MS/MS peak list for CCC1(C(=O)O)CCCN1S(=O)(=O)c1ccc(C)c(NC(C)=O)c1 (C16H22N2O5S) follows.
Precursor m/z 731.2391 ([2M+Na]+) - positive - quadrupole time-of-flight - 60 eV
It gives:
98.097 313
150.093 87
333.124 169
377.114 999
Collision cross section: 253.6
